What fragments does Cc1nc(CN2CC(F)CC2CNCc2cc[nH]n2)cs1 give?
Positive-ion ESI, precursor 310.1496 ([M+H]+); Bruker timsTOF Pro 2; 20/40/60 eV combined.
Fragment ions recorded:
213.0860 999
112.0219 757
310.1499 369
70.9950 214
215.0826 51
193.0800 26
Ion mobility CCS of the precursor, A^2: 165.3
